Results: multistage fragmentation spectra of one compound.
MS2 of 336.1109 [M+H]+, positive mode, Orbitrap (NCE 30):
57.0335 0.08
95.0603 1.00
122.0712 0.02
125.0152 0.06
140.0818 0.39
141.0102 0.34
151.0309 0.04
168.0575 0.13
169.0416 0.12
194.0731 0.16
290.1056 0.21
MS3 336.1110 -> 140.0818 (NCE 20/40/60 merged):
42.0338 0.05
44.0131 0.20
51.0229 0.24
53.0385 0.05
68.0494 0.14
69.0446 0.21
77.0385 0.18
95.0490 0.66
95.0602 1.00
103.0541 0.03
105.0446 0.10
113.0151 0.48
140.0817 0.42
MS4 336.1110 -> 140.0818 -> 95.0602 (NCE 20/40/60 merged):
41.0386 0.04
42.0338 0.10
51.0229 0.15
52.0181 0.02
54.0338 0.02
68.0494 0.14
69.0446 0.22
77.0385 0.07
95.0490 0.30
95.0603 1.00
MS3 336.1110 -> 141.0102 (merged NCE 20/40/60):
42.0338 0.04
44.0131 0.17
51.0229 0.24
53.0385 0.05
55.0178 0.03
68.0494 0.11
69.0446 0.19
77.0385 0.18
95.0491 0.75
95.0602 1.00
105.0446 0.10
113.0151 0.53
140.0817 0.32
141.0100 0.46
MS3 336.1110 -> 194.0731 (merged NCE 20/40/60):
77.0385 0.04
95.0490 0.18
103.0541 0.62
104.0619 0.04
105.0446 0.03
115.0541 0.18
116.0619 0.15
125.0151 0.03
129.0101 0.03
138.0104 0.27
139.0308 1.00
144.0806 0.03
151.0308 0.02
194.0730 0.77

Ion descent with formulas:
C16H19ClN3O3+ -(C10H9ClO2)-> C6H10N3O+ -(CH3NO)-> C5H7N2+
C16H19ClN3O3+ -(C9H13N3O2)-> C7H6ClO+
C16H19ClN3O3+ -(C5H6N2O3)-> C11H13ClN+
{"formula": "C16H18ClN3O3", "smiles": "C(=O)(NC(CC)(C(=O)O)c1ccc(Cl)cc1)C(C)n1cccn1"}
